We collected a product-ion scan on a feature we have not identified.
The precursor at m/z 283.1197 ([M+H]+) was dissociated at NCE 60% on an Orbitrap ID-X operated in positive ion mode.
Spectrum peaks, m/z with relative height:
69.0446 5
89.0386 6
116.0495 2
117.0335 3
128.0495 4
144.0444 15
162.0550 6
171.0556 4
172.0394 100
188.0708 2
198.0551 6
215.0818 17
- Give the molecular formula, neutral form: C15H14N4O2
- Identify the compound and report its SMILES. c1cccc2c(=O)[nH]cc(C(=O)NCCn3ccnc3)c12
- State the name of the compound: EiM08-40244
